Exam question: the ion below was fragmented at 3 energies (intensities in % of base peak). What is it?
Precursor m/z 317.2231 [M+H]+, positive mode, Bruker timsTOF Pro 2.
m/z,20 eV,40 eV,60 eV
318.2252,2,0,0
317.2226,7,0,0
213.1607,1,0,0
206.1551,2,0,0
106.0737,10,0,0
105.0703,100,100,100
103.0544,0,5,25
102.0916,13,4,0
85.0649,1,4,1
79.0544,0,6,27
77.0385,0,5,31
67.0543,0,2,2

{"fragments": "105.0703 C8H9+, 103.0544 C8H7+, 102.0916 C5H12NO+, 79.0544 C6H7+, 77.0385 C6H5+", "formula": "C19H28N2O2", "smiles": "CC(c1ccccc1)N(CC1CCC1)C(=O)NC1CCOCC1"}
